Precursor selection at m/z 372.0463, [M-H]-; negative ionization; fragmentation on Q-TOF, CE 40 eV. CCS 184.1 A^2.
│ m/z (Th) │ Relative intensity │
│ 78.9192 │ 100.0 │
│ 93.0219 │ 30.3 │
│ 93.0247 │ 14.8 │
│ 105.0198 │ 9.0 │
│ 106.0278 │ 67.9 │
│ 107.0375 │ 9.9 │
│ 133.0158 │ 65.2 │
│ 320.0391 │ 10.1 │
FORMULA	C16H16BrN5O
RDBE	11
SMILES	N#Cc1ncn(CC(=O)N2CCC(c3ccccc3Br)CC2)n1
